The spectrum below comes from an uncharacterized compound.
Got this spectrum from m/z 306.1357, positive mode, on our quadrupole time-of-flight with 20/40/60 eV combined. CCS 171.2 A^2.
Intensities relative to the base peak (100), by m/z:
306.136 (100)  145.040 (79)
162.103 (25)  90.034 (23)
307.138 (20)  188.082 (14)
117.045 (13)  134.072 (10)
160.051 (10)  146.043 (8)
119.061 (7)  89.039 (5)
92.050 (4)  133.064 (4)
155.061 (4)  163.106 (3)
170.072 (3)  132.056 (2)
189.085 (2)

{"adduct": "[M+H]+", "formula": "C17H15N5O", "smiles": "c12ccccc1[nH]nc2C(=O)Nc1nc2ccccc2n1CC"}
